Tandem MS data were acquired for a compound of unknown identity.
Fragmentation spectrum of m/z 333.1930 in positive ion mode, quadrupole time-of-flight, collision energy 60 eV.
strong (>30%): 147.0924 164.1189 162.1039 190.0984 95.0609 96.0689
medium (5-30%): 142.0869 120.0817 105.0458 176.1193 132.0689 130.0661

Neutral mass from [M+H]+: 333.1930 - 1.0073 = 332.1857 Da.
There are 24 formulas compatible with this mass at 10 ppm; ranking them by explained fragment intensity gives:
C17H24N4O3 +2.7 ppm, 100%
C11H25N8O2P +5.8 ppm, 97%
C15H21FN8 -4.8 ppm, 94%
The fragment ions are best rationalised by C17H24N4O3 (delta +2.7 ppm, RDBE 8).
Fragment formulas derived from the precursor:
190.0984 C10H12N3O+, loss of C7H13NO2
164.1189 C9H14N3+, loss of C8H11NO3
162.1039 C9H12N3+, loss of C8H13NO3
147.0924 C9H11N2+, loss of C8H14N2O3
95.0609 C5H7N2+, loss of C12H18N2O3
Substructure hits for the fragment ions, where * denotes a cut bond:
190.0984 *C(=O)Nc1ccc(N2CCCC2)cn1
164.1189 *Nc1ccc(N2CCCC2)cn1
162.1039 *Nc1ccc(N2CCCC2)cn1
147.0924 *c1ccc(N2CCCC2)cn1
The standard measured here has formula C17H24N4O3 and structure COC(=O)N1CCCC(C(=O)Nc2ccc(N3CCCC3)cn2)C1.
